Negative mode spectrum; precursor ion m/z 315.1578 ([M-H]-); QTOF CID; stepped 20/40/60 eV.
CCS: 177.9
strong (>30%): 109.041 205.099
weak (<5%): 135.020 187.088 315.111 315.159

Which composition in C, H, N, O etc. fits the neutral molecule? C15H20N6O2. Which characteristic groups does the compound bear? amide, pyridine. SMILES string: CC1(C)CC1C(=O)Nc1ncccc1OCCCc1nn[nH]n1.
